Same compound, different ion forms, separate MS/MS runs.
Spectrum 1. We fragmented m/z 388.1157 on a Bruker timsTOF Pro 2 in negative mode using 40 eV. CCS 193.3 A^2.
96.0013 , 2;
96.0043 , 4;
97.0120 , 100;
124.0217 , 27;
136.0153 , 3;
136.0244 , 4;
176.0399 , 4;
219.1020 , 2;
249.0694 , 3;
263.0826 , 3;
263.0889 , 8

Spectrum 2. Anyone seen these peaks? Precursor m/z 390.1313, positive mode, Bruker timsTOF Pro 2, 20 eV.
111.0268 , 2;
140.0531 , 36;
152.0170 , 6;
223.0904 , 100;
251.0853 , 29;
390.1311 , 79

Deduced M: 389.1230 from 388.1157 as [M-H]-; 389.1240 from 390.1313 as [M+H]+.
FORMULA	C19H23N3O2S2
FRAGMENTS	from the [M-H]- precursor, 249.0694 C12H13N2O2S-; 176.0399 C9H8N2S-; 124.0217 C6H6NS-; 97.0120 C5H5S-; 96.0043 C5H4S-
SMILES	CCCC(NC(=O)c1scnc1C1CC1)C(=O)N1CCc2sccc2C1
